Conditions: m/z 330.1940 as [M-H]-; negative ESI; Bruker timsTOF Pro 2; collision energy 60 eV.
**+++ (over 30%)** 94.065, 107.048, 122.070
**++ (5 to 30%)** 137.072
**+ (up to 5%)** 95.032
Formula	C17H25N5O2
Fragments	137.072 C7H9N2O-; 107.048 C7H7O-; 94.065 C6H8N-
Groups	amide
Smiles	CCc1nc(C(C)NC(=O)c2cc(C)n(C3CCOC3)c2C)n[nH]1
